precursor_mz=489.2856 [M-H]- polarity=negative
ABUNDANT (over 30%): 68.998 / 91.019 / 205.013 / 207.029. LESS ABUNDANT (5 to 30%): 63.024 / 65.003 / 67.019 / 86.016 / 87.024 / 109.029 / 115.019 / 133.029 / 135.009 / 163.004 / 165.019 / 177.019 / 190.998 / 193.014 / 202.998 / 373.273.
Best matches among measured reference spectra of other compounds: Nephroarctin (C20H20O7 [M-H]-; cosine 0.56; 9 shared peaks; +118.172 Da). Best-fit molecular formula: C28H42O7. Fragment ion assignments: 207.029 C10H7O5-; 205.013 C10H5O5-; 193.014 C9H5O5-; 177.019 C9H5O4-; 165.019 C8H5O4-; 163.004 C8H3O4-; 109.029 C6H5O2-; 63.024 C5H3-. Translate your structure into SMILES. CC(C)CC(c1c(O)c(C=O)c(O)c(C=O)c1O)C1CCC(C)(O)C2CC(C(C)(C)O)CCC12C. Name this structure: Macrocarpal J. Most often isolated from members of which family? Myrtaceae. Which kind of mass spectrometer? Orbitrap ID-X, MSn scans merged into one pseudo-MS2. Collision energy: merged NCE 20/40/60.
